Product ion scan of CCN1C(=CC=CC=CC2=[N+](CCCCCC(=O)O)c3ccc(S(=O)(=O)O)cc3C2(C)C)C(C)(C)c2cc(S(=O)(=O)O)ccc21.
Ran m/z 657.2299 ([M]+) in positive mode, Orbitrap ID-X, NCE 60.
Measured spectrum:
69.0697	46	C5H9+
171.1043	10	C12H13N+
182.0965	19	C13H12N+
194.0965	11
195.1042	25
196.1120	18	C14H14N+
197.1198	16
206.0967	11
221.1200	22
222.1277	10	C16H16N+
224.0377	27	C10H10NO3S+
238.0534	24	C11H12NO3S+
252.0689	100	C12H14NO3S+
276.0691	11	C14H14NO3S+
278.0847	32	C14H16NO3S+
282.1491	14	C18H20NO2+
302.0847	53	C16H16NO3S+
318.0793	19	C16H16NO4S+
338.1056	30	C16H20NO5S+
388.1217	10
